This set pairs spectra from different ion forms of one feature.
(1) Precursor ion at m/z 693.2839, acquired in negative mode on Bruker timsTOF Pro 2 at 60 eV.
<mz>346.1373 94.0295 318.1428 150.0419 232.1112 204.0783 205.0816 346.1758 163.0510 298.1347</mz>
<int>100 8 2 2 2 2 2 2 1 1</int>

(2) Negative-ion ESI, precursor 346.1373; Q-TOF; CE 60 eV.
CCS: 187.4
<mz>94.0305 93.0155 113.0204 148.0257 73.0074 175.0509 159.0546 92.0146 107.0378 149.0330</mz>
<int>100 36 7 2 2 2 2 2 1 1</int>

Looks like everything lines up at 347.1456 from 693.2839 as [2M-H]-, 347.1446 from 346.1373 as [M-H]- neutral.
Formula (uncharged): C18H19F2N3O2
Write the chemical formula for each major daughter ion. from the [2M-H]- precursor, 346.1373 C18H18F2N3O2-; 94.0295 C5H4NO-
Propose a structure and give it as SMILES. CC(c1ccc(F)cc1F)N1CCN(C(=O)c2cccc(=O)[nH]2)CC1
